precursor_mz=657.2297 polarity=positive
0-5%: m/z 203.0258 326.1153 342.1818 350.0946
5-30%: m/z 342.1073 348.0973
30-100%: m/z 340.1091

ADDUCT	[2M+Na]+
FORMULA	C16H19N3O2S
FRAGMENTS	340.1091 C16H19N3NaO2S+
SMILES	O=C(NCc1csc(C2CC2)n1)NC1CCCc2occc21
INSTRUMENT	Bruker timsTOF Pro 2
COLLISION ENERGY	20/40/60 eV combined
CCS	249.2
